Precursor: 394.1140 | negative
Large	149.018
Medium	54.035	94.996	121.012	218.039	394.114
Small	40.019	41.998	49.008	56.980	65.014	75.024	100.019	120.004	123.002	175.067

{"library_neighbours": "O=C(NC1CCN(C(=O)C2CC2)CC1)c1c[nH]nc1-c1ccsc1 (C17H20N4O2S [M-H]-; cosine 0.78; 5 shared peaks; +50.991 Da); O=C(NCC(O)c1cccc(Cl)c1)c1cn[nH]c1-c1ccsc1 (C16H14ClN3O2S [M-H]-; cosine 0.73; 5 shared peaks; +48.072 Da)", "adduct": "[M-H]-", "candidate_formulas": "C20H18FN5OS (-0.8 ppm), C11H24ClF2N5O4S (+1.8 ppm), C17H16F3N5O3 (+1.9 ppm), C22H19ClFN3O (+3.1 ppm); 70 CHNOPSFCl formulas within 5 ppm", "formula": "C20H18FN5OS", "smiles": "Cn1nc(-c2ccc(F)cc2)cc1C(=O)NCCn1ccc(-c2ccsc2)n1", "instrument": "Orbitrap ID-X, MSn scans merged into one pseudo-MS2", "collision_energy": "NCE 20/30/40/60 merged"}
